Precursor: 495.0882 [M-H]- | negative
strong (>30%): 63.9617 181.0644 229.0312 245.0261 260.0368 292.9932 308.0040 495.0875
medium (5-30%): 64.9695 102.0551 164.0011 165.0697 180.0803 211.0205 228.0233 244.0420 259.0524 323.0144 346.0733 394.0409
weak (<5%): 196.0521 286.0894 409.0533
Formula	C21H24N2O8S2
Fragments	394.0409 C17H16NO6S2-, 308.0040 C13H10NO4S2-, 292.9932 C13H9O4S2-, 286.0894 C16H16NO2S-, 164.0011 C4H6NO4S-, 102.0551 C4H8NO2-, 64.9695 HO2S-, 63.9617 O2S-
Smiles	CCC(NS(=O)(=O)c1ccc2c(c1)Cc1cc(S(=O)(=O)NC(CC)C(=O)O)ccc1-2)C(=O)O
Instrument	Orbitrap ID-X
Collision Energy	stepped or merged NCE 20/45/60
